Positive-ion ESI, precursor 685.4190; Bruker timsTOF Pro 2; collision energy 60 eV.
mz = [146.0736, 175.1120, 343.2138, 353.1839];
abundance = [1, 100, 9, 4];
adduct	[2M+H]+
formula	C19H26N4O2
fragments	343.2138 C19H27N4O2+, 175.1120 C12H15O+
smiles	CCC(C)(C)c1ccc(C(=O)N2CCC(c3nc(=O)[nH][nH]3)CC2)cc1
